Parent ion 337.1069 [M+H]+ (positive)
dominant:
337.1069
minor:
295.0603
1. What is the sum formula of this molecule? C20H16O5
2. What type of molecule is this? Phenylpropanoids and polyketides / Isoflavonoids
3. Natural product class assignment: Shikimates and Phenylpropanoids / Isoflavonoids
4. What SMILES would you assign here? c1(-c2ccc3c(c2O)C=CC(C)(C)O3)coc2cc(O)ccc2c1=O
5. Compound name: Glabrone
6. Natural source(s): Glycyrrhiza glabra, Glycyrrhiza uralensis, Glycyrrhiza inflata
7. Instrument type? Orbitrap ID-X
8. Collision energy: NCE 20%
